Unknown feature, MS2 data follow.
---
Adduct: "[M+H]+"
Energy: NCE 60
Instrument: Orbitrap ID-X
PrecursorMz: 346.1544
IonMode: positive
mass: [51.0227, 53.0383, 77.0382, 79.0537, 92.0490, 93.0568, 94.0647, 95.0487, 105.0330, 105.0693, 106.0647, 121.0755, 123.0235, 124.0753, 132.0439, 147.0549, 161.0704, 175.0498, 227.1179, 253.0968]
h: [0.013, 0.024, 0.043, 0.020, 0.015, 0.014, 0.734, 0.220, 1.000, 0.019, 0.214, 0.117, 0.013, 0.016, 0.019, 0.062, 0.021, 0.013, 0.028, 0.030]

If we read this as [M+H]+, the neutral should be 346.1544 - 1.0073 = 345.1471 Da.
28 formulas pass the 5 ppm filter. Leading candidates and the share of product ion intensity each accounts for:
C11H17F2N9O2 -0.6 ppm, 100%
C21H19N3O2 -1.7 ppm, 100%
C12H21FN7O2P -2.1 ppm, 100%
Rather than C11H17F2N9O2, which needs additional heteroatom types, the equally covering C21H19N3O2 is selected (-1.7 ppm, RDBE 14).
Taking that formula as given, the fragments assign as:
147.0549 C8H7N2O+, loss of C13H13NO
121.0755 C7H9N2+, loss of C14H11NO2
106.0647 C7H8N+, loss of C14H12N2O2
105.0330 C7H5O+, loss of C14H15N3O; benzoyl
94.0647 C6H8N+, loss of C15H12N2O2
Taken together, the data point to Cc1cc(NC(=O)Nc2ccccc2)ccc1NC(=O)c1ccccc1 (C21H19N3O2).
